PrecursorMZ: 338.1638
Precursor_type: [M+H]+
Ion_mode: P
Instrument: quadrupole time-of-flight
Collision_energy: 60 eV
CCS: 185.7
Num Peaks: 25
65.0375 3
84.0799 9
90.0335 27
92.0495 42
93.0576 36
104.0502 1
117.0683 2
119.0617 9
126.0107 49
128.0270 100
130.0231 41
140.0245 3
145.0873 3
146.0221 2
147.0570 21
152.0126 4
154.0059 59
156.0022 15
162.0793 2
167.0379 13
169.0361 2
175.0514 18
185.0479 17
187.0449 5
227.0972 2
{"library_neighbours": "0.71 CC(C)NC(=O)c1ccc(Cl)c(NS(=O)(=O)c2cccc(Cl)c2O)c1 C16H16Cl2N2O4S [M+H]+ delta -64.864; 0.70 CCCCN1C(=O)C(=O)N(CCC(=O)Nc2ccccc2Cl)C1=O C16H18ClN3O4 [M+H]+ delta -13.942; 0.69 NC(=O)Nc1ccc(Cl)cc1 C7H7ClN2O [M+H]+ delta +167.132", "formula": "C17H24ClN3O2", "fragments": "185.0479 C8H10ClN2O+, 167.0379 C8H8ClN2+, 154.0059 C7H5ClNO+, 128.0270 C6H7ClN+, 126.0107 C6H5ClN+, 93.0576 C6H7N+, 92.0495 C6H6N+, 90.0335 C6H4N+", "groups": "amide, secondary amine, benzene ring, aryl chloride", "name": "4-chloro-3-{2-[(cyclopropylmethyl)amino]acetamido}-N-methyl-N-(propan-2-yl)benzamide", "smiles": "CC(C)N(C)C(=O)c1ccc(Cl)c(NC(=O)CNCC2CC2)c1"}
